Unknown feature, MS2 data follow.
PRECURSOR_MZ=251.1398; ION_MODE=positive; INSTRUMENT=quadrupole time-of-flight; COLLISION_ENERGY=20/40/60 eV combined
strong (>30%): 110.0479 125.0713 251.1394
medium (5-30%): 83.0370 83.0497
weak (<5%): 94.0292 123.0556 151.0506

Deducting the [M+H]+ adduct from the precursor gives 251.1398 - 1.0073 = 250.1325 Da.
Mass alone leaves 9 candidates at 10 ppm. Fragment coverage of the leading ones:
C10H19FN2O4 -1.4 ppm, 11%
C13H18N2O3 +3.1 ppm, 100%
C8H19ClN6O +6.5 ppm, 49%
C7H19N6O2P +7.2 ppm, 94%
The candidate C13H18N2O3 wins on explained fragment intensity; error +3.1 ppm, RDBE 6.
The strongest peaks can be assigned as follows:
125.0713 C6H9N2O+, loss of C7H10O2
123.0556 C6H7N2O+, loss of C7H12O2
110.0479 C5H6N2O+, loss of C8H13O2
94.0292 C5H4NO+, loss of C8H15NO2
83.0497 C5H7O+, loss of C8H12N2O2
83.0370 C4H5NO+, loss of C9H14NO2
Formula C13H18N2O3 - structure c1nccc(OC)c1NC(=O)CCC1CCOC1.
